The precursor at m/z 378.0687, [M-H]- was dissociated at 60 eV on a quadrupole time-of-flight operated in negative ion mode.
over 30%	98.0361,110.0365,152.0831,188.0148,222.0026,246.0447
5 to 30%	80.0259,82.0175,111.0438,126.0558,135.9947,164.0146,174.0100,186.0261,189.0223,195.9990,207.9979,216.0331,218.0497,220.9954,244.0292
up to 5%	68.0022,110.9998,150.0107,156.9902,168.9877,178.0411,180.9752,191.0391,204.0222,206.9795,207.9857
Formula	C17H18ClN3O3S
Smiles	C(C(=O)Nc1nc(-c2ccc(Cl)cc2)c(C)s1)N1CCC(C(=O)O)C1
